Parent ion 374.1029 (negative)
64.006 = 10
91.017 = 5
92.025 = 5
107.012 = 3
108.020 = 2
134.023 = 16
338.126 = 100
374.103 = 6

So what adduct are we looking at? [M+Cl]-
What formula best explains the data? C17H17N5O3
Any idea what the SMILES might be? CCOc1nccn2c(CNC(=O)c3ccc(C(C)=O)cc3)nnc12
Which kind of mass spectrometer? Orbitrap ID-X
Energy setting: NCE 15/20/60 merged
